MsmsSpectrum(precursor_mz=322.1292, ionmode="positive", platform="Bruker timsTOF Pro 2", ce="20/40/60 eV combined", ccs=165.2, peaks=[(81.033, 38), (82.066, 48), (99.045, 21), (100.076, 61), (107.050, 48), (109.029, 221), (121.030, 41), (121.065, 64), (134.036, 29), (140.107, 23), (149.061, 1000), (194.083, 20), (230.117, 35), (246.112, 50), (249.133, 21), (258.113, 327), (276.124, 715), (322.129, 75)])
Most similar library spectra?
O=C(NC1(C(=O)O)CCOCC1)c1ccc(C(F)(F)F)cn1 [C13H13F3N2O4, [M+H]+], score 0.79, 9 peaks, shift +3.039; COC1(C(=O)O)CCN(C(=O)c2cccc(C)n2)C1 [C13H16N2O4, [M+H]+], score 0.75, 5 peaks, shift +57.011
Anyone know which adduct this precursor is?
[M+H]+
Formula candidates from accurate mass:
C16H19NO6 (+2.1 ppm), C10H20F4N3O2P (-3.1 ppm), C11H21Cl2N7 (-5.1 ppm), C9H20ClN9S (-9.9 ppm); 44 CHNOPSFCl formulas within 10 ppm
What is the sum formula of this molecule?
C16H19NO6
Key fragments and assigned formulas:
276.124 C15H18NO4+, 258.113 C15H16NO3+, 149.061 C9H9O2+, 121.065 C8H9O+, 109.029 C6H5O2+
Neutral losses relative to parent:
CH2O2 (formic acid (or H2O + CO)) to 276.124
Moieties:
carboxylic acid; amide; benzene ring
Deduced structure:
CC1Oc2ccccc2OC1C(=O)NC1(C(=O)O)CCOCC1
Name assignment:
4-(3-methyl-2,3-dihydro-1,4-benzodioxine-2-amido)oxane-4-carboxylic acid
